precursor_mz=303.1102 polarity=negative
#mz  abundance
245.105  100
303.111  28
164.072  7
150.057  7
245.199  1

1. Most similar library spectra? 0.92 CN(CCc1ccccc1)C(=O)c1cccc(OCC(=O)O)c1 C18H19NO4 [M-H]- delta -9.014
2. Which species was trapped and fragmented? [M-H]-
3. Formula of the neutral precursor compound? C14H16N4O4
4. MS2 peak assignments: 245.105 C12H13N4O2-; 164.072 C9H10NO2-; 150.057 C8H8NO2-
5. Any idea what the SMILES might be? CN(Cc1cn(C)nn1)C(=O)c1cccc(OCC(=O)O)c1
6. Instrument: Bruker timsTOF Pro 2
7. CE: 20 eV
8. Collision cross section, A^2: 166.6
